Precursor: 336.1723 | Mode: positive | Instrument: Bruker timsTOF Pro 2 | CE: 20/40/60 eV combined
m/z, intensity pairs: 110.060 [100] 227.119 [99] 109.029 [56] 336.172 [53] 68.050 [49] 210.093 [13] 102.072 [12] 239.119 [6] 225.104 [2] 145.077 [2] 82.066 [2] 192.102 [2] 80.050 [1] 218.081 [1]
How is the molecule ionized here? [M+H]+
Monoisotopic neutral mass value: 335.1645
For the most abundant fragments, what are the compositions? 227.119 C11H16FN2O2+, 210.093 C11H13FNO2+, 110.060 C6H8NO+, 109.029 C6H5O2+, 68.050 C4H6N+
State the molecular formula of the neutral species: C17H22FN3O3
How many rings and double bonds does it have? 8
Notes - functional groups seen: amide; tertiary amine; pyrrolidine; furan
Q: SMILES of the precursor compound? Cc1noc(C)c1CN1CC(F)CC1CNC(=O)c1ccoc1C
